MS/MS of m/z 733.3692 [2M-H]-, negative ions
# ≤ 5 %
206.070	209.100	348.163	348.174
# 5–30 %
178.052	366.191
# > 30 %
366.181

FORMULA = C21H25N3O3
FRAGMENTS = 366.181 C21H24N3O3-; 178.052 C9H8NO3-
RDBE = 11
SMILES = CC(=O)Nc1ccc(O)c(C(=O)N(C)Cc2ccccc2N2CCCC2)c1
NAME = 5-acetamido-2-hydroxy-N-methyl-N-{[2-(pyrrolidin-1-yl)phenyl]methyl}benzamide
INSTRUMENT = Bruker timsTOF Pro 2
COLLISION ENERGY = stepped 20/40/60 eV
